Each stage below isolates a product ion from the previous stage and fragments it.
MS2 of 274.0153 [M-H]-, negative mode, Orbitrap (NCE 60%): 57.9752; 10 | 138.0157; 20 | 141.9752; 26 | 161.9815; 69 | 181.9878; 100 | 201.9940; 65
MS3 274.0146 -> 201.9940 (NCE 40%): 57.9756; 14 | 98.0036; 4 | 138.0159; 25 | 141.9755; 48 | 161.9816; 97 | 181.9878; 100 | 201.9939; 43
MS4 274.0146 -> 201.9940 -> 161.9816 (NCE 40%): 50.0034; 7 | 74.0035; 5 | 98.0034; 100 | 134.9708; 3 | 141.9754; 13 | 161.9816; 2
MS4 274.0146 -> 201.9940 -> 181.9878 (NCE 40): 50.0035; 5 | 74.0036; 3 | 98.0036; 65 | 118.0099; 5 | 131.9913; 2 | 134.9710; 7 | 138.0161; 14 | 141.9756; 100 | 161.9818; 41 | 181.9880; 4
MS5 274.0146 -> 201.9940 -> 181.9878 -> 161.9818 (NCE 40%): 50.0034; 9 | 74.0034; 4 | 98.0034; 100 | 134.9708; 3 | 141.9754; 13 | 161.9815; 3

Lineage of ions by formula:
C11H7F3NO2S- -(C3H4O2)-> C8H3F3NS- -(F2H2)-> C8HFNS-
C11H7F3NO2S- -(C3H4O2)-> C8H3F3NS- -(FH)-> C8H2F2NS- -(FH)-> C8HFNS-
Give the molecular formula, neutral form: C11H8F3NO2S. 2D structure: O=C(O)CCc1nc2cc(C(F)(F)F)ccc2s1. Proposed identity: 3-[5-(trifluoromethyl)-1,3-benzothiazol-2-yl]propanoic acid.
